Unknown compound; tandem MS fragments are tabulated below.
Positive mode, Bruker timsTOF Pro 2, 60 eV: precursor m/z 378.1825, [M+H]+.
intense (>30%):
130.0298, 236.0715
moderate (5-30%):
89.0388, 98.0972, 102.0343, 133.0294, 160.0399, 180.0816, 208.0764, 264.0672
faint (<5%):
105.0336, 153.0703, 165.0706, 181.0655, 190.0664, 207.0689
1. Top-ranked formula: C22H23N3O3
2. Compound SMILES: CN1CCC(NC(=O)c2ccc(CN3C(=O)c4ccccc4C3=O)cc2)CC1
